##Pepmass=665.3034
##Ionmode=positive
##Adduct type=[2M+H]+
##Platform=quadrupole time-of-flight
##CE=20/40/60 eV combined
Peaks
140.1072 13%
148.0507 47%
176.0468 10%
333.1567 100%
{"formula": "C16H20N4O4", "fragments": "176.0468 C8H6N3O2+, 148.0507 C7H6N3O+, 140.1072 C8H14NO+", "smiles": "O=C(O)CCC1CCCCN1C(=O)Cn1nc2ccccn2c1=O"}
